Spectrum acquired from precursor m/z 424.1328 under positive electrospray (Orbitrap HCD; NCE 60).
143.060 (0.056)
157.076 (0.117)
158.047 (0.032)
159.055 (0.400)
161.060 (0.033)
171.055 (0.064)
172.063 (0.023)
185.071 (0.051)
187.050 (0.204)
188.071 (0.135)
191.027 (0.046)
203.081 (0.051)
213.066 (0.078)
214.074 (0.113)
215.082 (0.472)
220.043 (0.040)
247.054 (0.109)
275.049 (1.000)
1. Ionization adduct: [M+H]+
2. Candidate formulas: C22H21N3O4S (+0.6 ppm), C21H23ClFNO5 (+1.5 ppm), C24H23Cl2N3 (-3.3 ppm); 100 CHNOPSFCl formulas within 5 ppm
3. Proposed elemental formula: C22H21N3O4S
4. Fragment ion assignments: 275.049 C13H11N2O3S+, 247.054 C12H11N2O2S+, 215.082 C12H11N2O2+, 214.074 C12H10N2O2+, 213.066 C12H9N2O2+, 187.050 C10H7N2O2+, 159.055 C9H7N2O+, 157.076 C10H9N2+
5. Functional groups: amide; thioether; benzene ring
6. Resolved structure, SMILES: Cc1ccc(NC(=O)CSc2nccn(-c3ccc4c(c3)OCCO4)c2=O)c(C)c1
